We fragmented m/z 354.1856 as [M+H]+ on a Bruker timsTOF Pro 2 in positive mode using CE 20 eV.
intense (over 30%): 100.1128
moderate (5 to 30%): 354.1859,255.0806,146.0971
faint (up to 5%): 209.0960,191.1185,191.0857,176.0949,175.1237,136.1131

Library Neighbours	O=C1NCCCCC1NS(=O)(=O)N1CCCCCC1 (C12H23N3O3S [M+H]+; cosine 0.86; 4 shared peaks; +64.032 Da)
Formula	C17H27N3O3S
Smiles	Cc1cc(C)c(NC(=O)CNS(=O)(=O)N2CCC(C)CC2)c(C)c1
Name	2-{[(4-methylpiperidin-1-yl)sulfonyl]amino}-N-(2,4,6-trimethylphenyl)acetamide
